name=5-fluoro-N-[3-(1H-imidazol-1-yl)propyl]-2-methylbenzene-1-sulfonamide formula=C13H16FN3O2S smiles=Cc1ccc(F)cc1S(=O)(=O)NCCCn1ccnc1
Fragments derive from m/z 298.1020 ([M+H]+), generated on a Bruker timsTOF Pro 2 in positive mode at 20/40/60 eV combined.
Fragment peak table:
- Low (up to 5%): 68.037, 95.061, 96.069, 137.051
- Mid (5 to 30%): 69.045, 83.029, 173.007, 202.034, 230.065
- High (over 30%): 109.045, 298.103
Ion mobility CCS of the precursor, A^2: 165.0
